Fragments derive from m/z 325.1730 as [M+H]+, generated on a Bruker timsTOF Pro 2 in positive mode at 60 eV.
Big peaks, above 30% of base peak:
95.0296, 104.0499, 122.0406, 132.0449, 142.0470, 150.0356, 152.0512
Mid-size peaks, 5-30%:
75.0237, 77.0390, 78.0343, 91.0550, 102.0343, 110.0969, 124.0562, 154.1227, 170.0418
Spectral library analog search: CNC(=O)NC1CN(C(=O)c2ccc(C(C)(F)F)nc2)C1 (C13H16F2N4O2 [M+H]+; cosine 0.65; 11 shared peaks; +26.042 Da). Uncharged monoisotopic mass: 324.1649. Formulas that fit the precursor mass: C20H24N2S (-0.9 ppm), C17H22F2N2O2 (+2.4 ppm), C20H21FN2O (+6.0 ppm); 32 CHNOPSFCl formulas within 10 ppm. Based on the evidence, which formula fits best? C17H22F2N2O2. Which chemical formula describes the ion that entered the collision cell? C17H23F2N2O2+. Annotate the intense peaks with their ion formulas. 142.0470 C7H6F2N+; 122.0406 C7H5FN+; 104.0499 C7H6N+. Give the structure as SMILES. CC(F)(F)c1ccc(C(=O)N2CCCC3(CCOCC3)C2)cn1.
